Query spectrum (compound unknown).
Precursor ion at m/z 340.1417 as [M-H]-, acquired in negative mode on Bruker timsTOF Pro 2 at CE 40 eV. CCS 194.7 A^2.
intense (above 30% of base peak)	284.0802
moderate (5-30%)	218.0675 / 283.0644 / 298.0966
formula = C17H19N5O3
name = 8-{[(4-methoxyphenyl)methyl]amino}-3-methyl-7-(prop-2-en-1-yl)-2,3,6,7-tetrahydro-1H-purine-2,6-dione
smiles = C=CCn1c(NCc2ccc(OC)cc2)nc2c1c(=O)[nH]c(=O)n2C
